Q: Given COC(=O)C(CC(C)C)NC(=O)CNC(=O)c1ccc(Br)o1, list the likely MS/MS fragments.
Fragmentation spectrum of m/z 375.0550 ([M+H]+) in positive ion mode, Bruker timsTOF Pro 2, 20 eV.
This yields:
86.098 57 C5H12N+
146.119 100 C7H16NO2+
172.924 17 C5H2BrO2+
201.950 70 C6H5BrNO2+
229.945 71 C7H5BrNO3+
315.034 5 C12H16BrN2O3+
343.030 4 C13H16BrN2O4+
CCS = 184.1
